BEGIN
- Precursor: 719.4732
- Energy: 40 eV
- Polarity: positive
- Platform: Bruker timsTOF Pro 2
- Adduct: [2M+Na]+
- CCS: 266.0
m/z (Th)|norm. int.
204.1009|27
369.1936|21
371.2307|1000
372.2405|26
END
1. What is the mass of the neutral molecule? 348.2413
2. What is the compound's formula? C20H32N2O3
3. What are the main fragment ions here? 371.2307 C20H32N2NaO3+
4. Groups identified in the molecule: carboxylic acid, amide, tertiary amine, piperidine, pyrrolidine
5. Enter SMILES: O=C(O)C1CC2CCCCC2N1CC(=O)N1CCCC2CCCCC21
